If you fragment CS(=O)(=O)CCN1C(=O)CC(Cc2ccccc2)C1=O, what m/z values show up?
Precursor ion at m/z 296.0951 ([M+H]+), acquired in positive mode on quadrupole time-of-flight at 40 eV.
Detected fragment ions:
<peaks>
216.1027|5
188.1081|7
145.0657|55
127.0555|8
124.0437|9
117.0709|100
115.0551|22
91.0551|18
</peaks>
